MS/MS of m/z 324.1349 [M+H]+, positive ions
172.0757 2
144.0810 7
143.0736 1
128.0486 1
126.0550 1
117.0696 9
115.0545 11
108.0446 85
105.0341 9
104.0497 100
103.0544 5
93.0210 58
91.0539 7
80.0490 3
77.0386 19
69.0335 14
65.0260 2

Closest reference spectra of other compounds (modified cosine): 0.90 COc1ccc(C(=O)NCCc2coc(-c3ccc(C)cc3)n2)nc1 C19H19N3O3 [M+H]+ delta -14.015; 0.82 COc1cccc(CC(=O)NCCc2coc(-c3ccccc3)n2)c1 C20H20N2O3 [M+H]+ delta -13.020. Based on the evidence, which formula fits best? C18H17N3O3. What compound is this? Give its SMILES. COc1cccc(C(=O)NCCc2coc(-c3ccccc3)n2)n1. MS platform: Bruker timsTOF Pro 2. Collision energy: 60 eV. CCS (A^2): 175.8.
